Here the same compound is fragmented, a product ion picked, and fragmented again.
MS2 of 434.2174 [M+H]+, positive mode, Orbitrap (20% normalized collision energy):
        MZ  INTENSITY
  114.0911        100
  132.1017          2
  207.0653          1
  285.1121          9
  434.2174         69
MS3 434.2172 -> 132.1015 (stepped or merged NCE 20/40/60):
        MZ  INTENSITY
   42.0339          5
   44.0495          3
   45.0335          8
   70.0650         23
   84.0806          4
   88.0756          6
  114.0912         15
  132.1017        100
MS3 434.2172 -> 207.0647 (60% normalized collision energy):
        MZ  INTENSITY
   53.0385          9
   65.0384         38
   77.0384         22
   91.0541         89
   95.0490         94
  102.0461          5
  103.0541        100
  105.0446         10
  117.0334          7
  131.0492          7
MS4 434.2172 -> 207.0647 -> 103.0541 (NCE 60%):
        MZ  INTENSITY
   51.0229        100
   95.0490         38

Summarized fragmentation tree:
C23H32NO7+ -(C17H18O5)-> C6H14NO2+
C23H32NO7+ -(C12H21NO3)-> C11H11O4+ -(C3H4O4)-> C8H7+
formula	C23H31NO7
class	Organoheterocyclic compounds > Isocoumarans > Isobenzofuranones
name	mycophenolate mofetil
smiles	COc1c(C)c2c(c(O)c1CC=C(C)CCC(=O)OCCN1CCOCC1)C(=O)OC2
